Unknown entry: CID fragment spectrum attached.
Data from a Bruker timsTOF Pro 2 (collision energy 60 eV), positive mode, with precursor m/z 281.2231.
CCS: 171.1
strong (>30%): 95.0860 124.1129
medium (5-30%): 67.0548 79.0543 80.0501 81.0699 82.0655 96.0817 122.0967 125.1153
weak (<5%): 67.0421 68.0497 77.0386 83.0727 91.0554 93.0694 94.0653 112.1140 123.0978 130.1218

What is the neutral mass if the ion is [M+H]+? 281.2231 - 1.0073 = 280.2158 Da.
Within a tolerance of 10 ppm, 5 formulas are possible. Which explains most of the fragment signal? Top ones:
C9H28N8S +0.2 ppm, 4%
C13H29FN2O3 -1.4 ppm, 3%
C16H28N2O2 +2.7 ppm, 96%
C9H25FN8O +8.2 ppm, 6%
Top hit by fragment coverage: C16H28N2O2 [+2.7 ppm, RDBE 4]
Main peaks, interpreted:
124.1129 C8H14N+, loss of C8H15NO2
122.0967 C8H12N+, loss of C8H17NO2
95.0860 C7H11+, loss of C9H18N2O2
82.0655 C5H8N+, loss of C11H21NO2
79.0543 C6H7+, loss of C10H22N2O2
The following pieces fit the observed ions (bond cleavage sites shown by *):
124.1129 *C12CCCCC1NCC2
122.0967 *C12CCCCC1NCC2
82.0655 *C1CCN(*)CC1
These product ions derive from O=C(N1CCC(CCO)CC1)C12CCCCC1NCC2, molecular formula C16H28N2O2.
